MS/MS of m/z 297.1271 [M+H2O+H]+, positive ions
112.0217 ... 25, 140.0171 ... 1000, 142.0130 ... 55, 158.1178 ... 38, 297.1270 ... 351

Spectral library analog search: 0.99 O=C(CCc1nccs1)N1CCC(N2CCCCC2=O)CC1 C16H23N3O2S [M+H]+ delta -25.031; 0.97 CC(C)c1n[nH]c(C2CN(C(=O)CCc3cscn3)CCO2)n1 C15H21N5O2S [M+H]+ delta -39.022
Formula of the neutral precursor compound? C14H18N2O2S
Assign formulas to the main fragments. 140.0171 C6H6NOS+
So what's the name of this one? 4-(4-methylthiophene-3-carbonyl)-decahydroquinoxalin-2-one
Give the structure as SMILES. Cc1cscc1C(=O)N1CC(=O)NC2CCCCC21
MS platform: Bruker timsTOF Pro 2
Energy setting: 20 eV
Collision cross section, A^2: 163.5
